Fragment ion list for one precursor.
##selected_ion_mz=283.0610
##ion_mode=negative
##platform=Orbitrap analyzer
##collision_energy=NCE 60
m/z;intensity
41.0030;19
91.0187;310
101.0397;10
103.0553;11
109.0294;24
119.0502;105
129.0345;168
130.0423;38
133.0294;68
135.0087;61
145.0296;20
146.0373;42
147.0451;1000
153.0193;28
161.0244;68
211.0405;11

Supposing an [M-H]- ion, M works out to 283.0610 + 1.0073 = 284.0683 Da.
Got 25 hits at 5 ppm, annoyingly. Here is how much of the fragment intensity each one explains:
C14H14F2O2S +0.1 ppm, 99%
C16H12O5 -0.7 ppm, 100%
C11H13ClN4O3 +2.3 ppm, 99%
C10H13N4O4P +2.9 ppm, 100%
C13H13FO6 -4.7 ppm, 99%
Coverage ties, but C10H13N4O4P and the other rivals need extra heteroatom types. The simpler C16H12O5 is right (-0.7 ppm; RDBE 11).
Main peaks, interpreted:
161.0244 C9H5O3-, loss of C7H6O2
147.0451 C9H7O2-, loss of C7H4O3
135.0087 C7H3O3-, loss of C9H8O2
133.0294 C8H5O2-, loss of C8H6O3
129.0345 C9H5O-, loss of C7H6O4
119.0502 C8H7O-, loss of C8H4O4
91.0187 C6H3O-, loss of C10H8O4
Compound: Sappanone a. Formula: C16H12O5. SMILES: O=C1C(=Cc2ccc(O)c(O)c2)COc2cc(O)ccc21.
Natural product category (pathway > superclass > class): Shikimates and Phenylpropanoids / Flavonoids
